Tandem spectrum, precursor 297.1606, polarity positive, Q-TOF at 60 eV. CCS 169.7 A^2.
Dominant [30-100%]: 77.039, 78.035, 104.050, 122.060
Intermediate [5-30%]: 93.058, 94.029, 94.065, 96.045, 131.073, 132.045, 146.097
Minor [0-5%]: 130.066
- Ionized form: [M+H]+
- Formula: C18H20N2O2
- Putative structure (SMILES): CCOc1cccnc1C(=O)N1CCc2cc(C)c(C)cc21
